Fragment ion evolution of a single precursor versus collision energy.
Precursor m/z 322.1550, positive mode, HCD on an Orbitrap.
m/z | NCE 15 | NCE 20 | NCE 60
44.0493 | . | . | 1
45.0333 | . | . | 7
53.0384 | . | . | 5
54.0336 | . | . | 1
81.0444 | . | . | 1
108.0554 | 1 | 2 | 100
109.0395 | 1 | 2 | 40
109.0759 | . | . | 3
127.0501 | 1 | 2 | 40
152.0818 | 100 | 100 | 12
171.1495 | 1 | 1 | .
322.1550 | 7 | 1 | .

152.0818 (C7H10N3O+) is most intense at low collision energy but is overtaken by 108.0554 (C5H6N3+) at high collision energy.
{"adduct": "[M+H]+", "fragments": "152.0818 C7H10N3O+, 109.0395 C5H5N2O+, 108.0554 C5H6N3+", "formula": "C19H19N3O2", "smiles": "c1ccc(-c2ccccc2OCCNC(=O)c2cc(C)[nH]n2)cc1"}
